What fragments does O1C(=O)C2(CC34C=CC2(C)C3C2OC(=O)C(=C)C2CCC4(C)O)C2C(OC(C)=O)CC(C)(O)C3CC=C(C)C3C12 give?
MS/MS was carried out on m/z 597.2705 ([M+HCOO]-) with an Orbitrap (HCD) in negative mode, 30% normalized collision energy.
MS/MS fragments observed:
  44.998/100
  227.107/20
  245.117/16
